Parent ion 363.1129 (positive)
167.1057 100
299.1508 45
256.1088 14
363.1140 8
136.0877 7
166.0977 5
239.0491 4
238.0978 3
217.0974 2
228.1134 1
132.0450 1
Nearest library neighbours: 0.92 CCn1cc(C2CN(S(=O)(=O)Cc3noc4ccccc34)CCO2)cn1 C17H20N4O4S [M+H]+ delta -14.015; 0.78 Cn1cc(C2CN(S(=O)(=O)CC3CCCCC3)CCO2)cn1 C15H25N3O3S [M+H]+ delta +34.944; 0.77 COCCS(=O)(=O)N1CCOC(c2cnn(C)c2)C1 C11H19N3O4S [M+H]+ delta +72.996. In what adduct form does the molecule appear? [M+H]+. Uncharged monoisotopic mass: 362.1049. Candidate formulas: C16H18N4O4S (+2.1 ppm), C9H21ClFN6O4P (+6.0 ppm), C11H23ClN2O9 (-9.9 ppm); 115 CHNOPSFCl formulas within 10 ppm. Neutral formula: C16H18N4O4S. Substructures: sulfonamide, benzene ring, morpholine, pyrazole. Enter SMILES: Cn1cc(C2CN(S(=O)(=O)Cc3noc4ccccc34)CCO2)cn1. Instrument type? Bruker timsTOF Pro 2. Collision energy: 20 eV. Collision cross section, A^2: 182.5.
